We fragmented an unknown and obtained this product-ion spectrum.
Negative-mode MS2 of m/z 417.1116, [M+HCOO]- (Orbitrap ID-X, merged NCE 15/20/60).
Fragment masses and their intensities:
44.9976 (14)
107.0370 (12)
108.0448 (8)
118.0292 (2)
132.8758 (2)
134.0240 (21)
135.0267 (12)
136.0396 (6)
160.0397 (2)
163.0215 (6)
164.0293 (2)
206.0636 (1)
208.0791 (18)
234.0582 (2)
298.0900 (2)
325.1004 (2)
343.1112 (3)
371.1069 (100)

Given [M+HCOO]-, one obtains M = 417.1116 - 44.9982 = 372.1134 Da.
Elemental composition C19H20N2O4S (-2.6 ppm, RDBE 11), picked from 64 formulas within 5 ppm.
Sub-formulas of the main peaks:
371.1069 C19H19N2O4S-, loss of formic acid from the adduct (CH2O2)
208.0791 C11H14NOS-, loss of C9H7NO5
163.0215 C9H7OS-, loss of C11H14N2O5
136.0396 C7H6NO2-, loss of C13H15NO4S
135.0267 C8H7S-, loss of C12H14N2O6
134.0240 C7H4NO2-, loss of C13H17NO4S
108.0448 C6H6NO-, loss of C14H15NO5S
107.0370 C6H5NO-, loss of C14H16NO5S
44.9976 CHO2-, loss of C19H20N2O4S
Record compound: N5-(2H-1,3-BENZODIOXOL-5-YL)-N2,N2-DIMETHYL-4,5,6,7-TETRAHYDRO-1-BENZOTHIOPHENE-2,5-DICARBOXAMIDE [C19H20N2O4S] C1c2cc(C(=O)N(C)C)sc2CCC1C(=O)Nc1ccc2c(c1)OCO2
